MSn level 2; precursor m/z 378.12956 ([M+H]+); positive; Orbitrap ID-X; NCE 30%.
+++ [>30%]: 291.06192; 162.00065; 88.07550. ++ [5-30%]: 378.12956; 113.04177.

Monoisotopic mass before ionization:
377.1232
Composition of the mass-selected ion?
C18H24N3O2S2+
Assign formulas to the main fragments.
291.06192 C14H15N2OS2+; 162.00065 C8H4NOS+; 88.07550 C4H10NO+
The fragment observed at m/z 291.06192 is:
C14H15N2OS2+
Loss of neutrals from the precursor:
C4H9NO (morpholine) to 291.06192
Chemical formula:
C18H23N3O2S2
RDBE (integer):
9
Which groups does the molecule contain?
amide; tertiary amine; thioether; benzene ring; morpholine; thiazole
Propose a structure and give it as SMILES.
O=C(NCC1(N2CCOCC2)CCSCC1)c1ccc2ncsc2c1
